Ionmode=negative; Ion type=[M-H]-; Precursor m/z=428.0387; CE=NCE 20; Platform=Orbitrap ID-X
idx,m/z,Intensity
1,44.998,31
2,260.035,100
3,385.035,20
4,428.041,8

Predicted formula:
C19H13ClFN5O2S
What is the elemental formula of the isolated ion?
C19H12ClFN5O2S-
Major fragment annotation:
385.035 C18H11ClFN4OS-
